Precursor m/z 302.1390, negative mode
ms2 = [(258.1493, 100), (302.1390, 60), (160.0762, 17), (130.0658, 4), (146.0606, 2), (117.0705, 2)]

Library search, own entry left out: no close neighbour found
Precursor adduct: [M-H]-
Formulas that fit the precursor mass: C12H21F4NO3 (+1.7 ppm), C17H21NO4 (-2.6 ppm), C7H23Cl2N9 (+3.1 ppm), C8H20F3N7S (+3.2 ppm), C9H23ClFN5O3 (-3.5 ppm); 12 CHNOPSFCl formulas within 5 ppm
Deduce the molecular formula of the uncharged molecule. C17H21NO4
Fragment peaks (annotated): 258.1493 C16H20NO2-, 160.0762 C10H10NO-, 130.0658 C9H8N-
SMILES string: O=C1OC(C(=O)NCC2(O)CCCCC2)Cc2ccccc21
Instrument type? Orbitrap ID-X
Energy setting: 20% (normalized)
